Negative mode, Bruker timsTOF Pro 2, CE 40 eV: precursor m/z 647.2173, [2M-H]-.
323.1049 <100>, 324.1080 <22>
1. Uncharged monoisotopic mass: 324.1110
2. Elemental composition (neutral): C18H16N2O4
3. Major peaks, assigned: 323.1049 C18H15N2O4-
